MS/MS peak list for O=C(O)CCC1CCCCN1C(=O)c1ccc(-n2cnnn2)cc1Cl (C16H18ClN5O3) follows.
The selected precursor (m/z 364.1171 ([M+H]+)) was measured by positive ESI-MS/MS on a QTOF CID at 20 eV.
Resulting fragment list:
strong (>30%): 179.0017
medium (5-30%): 140.1080 [C8H14NO+] 158.1184 [C8H16NO2+]
Collision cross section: 185.2
